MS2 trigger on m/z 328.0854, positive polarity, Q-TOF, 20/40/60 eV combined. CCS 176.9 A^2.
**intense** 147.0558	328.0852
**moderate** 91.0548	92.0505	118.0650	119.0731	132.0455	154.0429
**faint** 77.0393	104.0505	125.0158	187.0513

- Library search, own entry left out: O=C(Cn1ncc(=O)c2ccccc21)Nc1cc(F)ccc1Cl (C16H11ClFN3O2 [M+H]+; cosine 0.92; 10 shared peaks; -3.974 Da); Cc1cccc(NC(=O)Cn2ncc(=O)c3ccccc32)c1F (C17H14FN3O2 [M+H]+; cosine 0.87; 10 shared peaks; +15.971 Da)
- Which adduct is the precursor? [M+H]+
- Neutral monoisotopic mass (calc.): 327.0775
- Which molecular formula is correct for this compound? C17H14ClN3O2
- MS2 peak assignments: 154.0429 C8H9ClN+; 147.0558 C8H7N2O+; 132.0455 C8H6NO+; 119.0731 C8H9N+; 92.0505 C6H6N+
- Loss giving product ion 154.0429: C9H6N2O2
- Write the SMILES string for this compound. Cc1c(Cl)cccc1NC(=O)Cn1ncc(=O)c2ccccc21
- Common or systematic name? N-(3-chloro-2-methylphenyl)-2-(4-oxo-1,4-dihydrocinnolin-1-yl)acetamide
